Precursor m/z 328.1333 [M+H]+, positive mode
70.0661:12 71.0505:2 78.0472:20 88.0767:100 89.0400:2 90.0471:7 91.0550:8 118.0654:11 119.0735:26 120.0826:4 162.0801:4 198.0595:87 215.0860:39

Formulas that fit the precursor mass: C15H17N7S (-1.8 ppm), C14H21N3O4S (+2.3 ppm), C9H19F2N7O2S (-8.8 ppm); 49 CHNOPSFCl formulas within 10 ppm
Which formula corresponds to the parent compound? C14H21N3O4S
Interpreted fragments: 215.0860 C9H15N2O2S+, 198.0595 C9H12NO2S+, 88.0767 C4H10NO+
Tentative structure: CN(c1cccc(CNC(=O)NC2CC(O)C2)c1)S(C)(=O)=O
Identify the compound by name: 1-{[3-(N-methylmethanesulfonamido)phenyl]methyl}-3-[(1s,3s)-3-hydroxycyclobutyl]urea
Instrument: Bruker timsTOF Pro 2
Which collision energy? 20/40/60 eV combined
CCS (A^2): 169.3
